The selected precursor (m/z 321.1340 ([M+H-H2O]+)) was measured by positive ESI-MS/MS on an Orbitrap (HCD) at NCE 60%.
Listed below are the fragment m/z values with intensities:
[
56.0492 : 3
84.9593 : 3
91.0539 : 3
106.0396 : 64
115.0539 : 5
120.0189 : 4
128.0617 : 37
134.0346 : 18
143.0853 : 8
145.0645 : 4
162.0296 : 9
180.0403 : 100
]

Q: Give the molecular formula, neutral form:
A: C18H18N4O3
Q: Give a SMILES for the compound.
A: O=C(NCC1(C(O)c2ccccc2)CC1)c1c[nH]n2c(=O)ccnc12
Q: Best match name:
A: N-({1-[hydroxy(phenyl)methyl]cyclopropyl}methyl)-7-oxo-4H,7H-pyrazolo[1,5-a]pyrimidine-3-carboxamide
